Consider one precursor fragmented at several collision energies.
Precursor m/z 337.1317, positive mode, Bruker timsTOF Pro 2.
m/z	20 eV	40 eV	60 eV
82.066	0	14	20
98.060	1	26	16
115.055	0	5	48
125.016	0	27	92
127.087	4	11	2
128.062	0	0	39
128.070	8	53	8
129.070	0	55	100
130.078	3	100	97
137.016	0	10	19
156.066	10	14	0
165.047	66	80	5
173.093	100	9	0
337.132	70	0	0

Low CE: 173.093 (C7H13N2O3+) most intense. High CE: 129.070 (C10H9+) most intense.
Which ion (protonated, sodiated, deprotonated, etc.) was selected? [M+H]+
Assigned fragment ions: 173.093 C7H13N2O3+, 165.047 C10H10Cl+, 156.066 C7H10NO3+, 137.016 C8H6Cl+, 130.078 C10H10+, 129.070 C10H9+, 128.070 C6H10NO2+, 128.062 C10H8+
Suggest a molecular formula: C17H21ClN2O3
Which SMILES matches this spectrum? O=C(NC1(c2ccccc2Cl)CCC1)C1CCC(C(=O)O)NC1
